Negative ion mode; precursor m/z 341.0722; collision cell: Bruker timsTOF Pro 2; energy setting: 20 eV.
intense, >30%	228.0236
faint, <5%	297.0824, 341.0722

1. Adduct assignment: [M-H]-
2. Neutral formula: C16H14N4O3S
3. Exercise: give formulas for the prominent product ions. 297.0824 C15H13N4OS-
4. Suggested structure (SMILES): O=C(O)C1COCCN1c1ncnc2c(-c3ccccc3)nsc12
